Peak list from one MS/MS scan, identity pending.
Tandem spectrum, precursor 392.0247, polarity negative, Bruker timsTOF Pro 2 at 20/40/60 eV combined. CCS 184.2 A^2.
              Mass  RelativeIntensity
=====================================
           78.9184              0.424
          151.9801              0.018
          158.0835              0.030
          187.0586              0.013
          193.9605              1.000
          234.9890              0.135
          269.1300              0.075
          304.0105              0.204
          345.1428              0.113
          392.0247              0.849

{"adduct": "[M-H]-", "neutral_mass": "393.0324", "precursor_ion": "C16H15BrN3O4-", "fragments": "304.0105 C13H11BrN3O-, 234.9890 C10H8BrN2-, 78.9184 Br-", "diagnostic_ions": "78.9184 = bromide", "formula": "C16H16BrN3O4", "rdbe": "10", "groups": "carboxylic acid, amide, benzene ring, morpholine, pyrazole, aryl bromide", "smiles": "Cc1cc(C(=O)N2CCOC(C(=O)O)C2)nn1-c1ccc(Br)cc1"}
